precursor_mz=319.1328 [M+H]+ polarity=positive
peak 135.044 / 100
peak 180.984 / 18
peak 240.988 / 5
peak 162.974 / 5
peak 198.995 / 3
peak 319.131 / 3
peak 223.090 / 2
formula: C21H18O3
groups: ester; methoxy; benzene ring
smiles: c1(OC(=O)c2ccccc2OC)ccc(-c2ccc(C)cc2)cc1
instrument: Orbitrap ID-X
collision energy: NCE 20%
